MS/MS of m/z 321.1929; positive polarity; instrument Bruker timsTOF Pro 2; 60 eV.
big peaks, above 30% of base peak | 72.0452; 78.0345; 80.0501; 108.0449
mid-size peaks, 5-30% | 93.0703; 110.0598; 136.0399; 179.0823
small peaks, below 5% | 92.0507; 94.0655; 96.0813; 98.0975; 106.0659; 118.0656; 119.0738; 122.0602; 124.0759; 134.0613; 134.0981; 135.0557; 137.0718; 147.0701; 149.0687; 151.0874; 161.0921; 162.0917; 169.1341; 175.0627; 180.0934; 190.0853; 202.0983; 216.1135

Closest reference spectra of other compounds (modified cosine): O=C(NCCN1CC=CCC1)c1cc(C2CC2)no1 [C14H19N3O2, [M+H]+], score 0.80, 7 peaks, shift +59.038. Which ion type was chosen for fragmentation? [M+H]+. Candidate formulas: C16H24N4O3 (+2.4 ppm), C15H29ClN2O3 (-3.3 ppm), C11H25ClN8O (+5.1 ppm), C16H27ClF2N2 (+7.9 ppm); 18 CHNOPSFCl formulas within 10 ppm. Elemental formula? C16H24N4O3. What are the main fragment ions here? 136.0399 C7H6NO2+; 108.0449 C6H6NO+; 80.0501 C5H6N+; 78.0345 C5H4N+; 72.0452 C3H6NO+. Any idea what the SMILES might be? CN(C)C(=O)N1CCN(C(=O)c2ccn(C)c(=O)c2)C(C)(C)C1.
